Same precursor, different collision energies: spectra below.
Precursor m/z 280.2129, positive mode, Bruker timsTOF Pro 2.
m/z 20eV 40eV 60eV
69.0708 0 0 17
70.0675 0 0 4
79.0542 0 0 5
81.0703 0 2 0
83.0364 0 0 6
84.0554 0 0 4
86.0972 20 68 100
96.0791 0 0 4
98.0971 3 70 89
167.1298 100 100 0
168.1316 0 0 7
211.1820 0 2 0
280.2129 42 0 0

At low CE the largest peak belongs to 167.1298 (C8H15N4+); by high CE, 86.0972 (C5H12N+) is largest.
Ionized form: [M+H]+
Peak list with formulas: 167.1298 C8H15N4+; 98.0971 C6H12N+; 86.0972 C5H12N+; 69.0708 C5H9+
Composition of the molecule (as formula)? C14H25N5O
Structure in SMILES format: CC(C)(C)C(N)C(=O)N1CCCC(Cn2cncn2)C1
